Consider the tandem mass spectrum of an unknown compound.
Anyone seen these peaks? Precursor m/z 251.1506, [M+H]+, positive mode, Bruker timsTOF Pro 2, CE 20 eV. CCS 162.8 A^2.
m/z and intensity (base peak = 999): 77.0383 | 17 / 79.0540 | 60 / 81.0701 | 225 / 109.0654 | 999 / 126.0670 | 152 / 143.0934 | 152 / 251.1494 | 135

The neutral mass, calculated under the [M+H]+ assumption, is 251.1506 - 1.0073 = 250.1433 Da.
10 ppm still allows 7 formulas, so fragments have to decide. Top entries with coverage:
C12H18N4O2 +1.4 ppm, 100%
C9H19FN4O3 -3.2 ppm, 95%
C10H23N2O3P -5.2 ppm, 33%
Consensus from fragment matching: C12H18N4O2 (+1.4 ppm error, RDBE 6).
Identify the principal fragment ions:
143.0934 C5H11N4O+, loss of C7H8O
126.0670 C5H8N3O+, loss of C7H11NO
109.0654 C7H9O+, loss of C5H10N4O
81.0701 C6H9+, loss of C6H10N4O2
79.0540 C6H7+, loss of C6H12N4O2
Confirmed: CC1CC2(C(=O)NCCCc3nc(=O)[nH][nH]3)CC12 (C12H18N4O2).
